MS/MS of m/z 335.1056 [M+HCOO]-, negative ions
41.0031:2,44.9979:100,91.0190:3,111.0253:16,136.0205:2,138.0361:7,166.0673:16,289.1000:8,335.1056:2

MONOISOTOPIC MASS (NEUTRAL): 290.1067
Which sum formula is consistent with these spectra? C15H15FN2O3
Losses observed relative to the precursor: CH2O2 (formic acid from the adduct) to 289.1000
What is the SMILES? c1cc(F)cc2c1OCCC2NC(=O)NCc1ccoc1
Instrument: Orbitrap ID-X, MSn scans merged into one pseudo-MS2
Collision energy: stepped or merged NCE 15/20/40/60
